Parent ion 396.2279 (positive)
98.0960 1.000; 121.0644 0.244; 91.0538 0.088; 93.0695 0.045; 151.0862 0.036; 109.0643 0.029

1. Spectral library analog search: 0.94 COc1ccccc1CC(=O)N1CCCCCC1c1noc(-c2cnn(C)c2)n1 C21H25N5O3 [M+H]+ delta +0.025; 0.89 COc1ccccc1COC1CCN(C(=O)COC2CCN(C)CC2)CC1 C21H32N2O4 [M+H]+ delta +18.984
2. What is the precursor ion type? [M+H]+
3. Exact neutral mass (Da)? 395.2209
4. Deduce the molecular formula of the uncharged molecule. C23H29N3O3
5. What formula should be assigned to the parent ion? C23H30N3O3+
6. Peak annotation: 151.0862 C8H11N2O+; 121.0644 C8H9O+; 98.0960 C6H12N+; 93.0695 C7H9+; 91.0538 C7H7+
7. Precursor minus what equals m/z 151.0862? C15H19NO2
8. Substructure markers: 91.0538 = benzyl/tropylium
9. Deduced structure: COc1ccccc1CC(=O)N1CCC(Cn2nc3c(cc2=O)CCCC3)CC1
10. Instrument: Orbitrap ID-X
11. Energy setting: 60% (normalized)
